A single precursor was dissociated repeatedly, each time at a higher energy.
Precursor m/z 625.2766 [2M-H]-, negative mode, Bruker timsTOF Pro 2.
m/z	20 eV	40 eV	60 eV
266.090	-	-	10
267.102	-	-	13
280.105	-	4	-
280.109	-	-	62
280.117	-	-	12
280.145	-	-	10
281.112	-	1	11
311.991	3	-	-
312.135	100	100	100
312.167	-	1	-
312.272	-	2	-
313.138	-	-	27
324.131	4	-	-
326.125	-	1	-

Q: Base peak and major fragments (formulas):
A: 312.135 C17H18N3O3-, 280.109 C16H14N3O2-
Q: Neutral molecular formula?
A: C17H19N3O3
Q: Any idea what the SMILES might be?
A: O(C)CC(NC(=O)c1ccc2[nH]cnc2c1)c1ccc(CC)o1
